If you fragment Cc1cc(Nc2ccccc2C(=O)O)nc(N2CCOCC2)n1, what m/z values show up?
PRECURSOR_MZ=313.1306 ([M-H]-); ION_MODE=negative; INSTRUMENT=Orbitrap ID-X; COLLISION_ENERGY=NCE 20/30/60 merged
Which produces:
41.9979/20 | 55.0295/5 | 67.0295/49 | 81.0451/12 | 92.0499/2 [C6H6N-] | 106.0403/2 [C5H4N3-] | 117.0451/8 [C7H5N2-] | 184.0871/3 [C11H10N3-] | 196.0873/3 [C12H10N3-] | 200.0815/48 [C11H10N3O-] | 213.1139/5 [C12H13N4-] | 223.0981/7 [C13H11N4-] | 225.1134/20 [C13H13N4-] | 239.1288/13 [C14H15N4-] | 251.1287/16 [C15H15N4-] | 269.1388/100 [C15H17N4O-] | 313.1285/75 [C16H17N4O3-]
